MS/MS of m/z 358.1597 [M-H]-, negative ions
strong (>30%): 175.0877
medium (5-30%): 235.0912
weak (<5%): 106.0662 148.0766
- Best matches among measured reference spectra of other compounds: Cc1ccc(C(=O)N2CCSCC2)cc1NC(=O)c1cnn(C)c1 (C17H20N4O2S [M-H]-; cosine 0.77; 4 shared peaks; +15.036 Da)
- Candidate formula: C19H25N3O2S
- Unsaturation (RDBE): 9
- Structural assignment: C1CC2CC(C(=O)Nc3cccc(C(=O)N4CCSCC4)c3C)C1N2
- MS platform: Bruker timsTOF Pro 2
- Which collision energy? 40 eV
- Collision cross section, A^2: 192.5
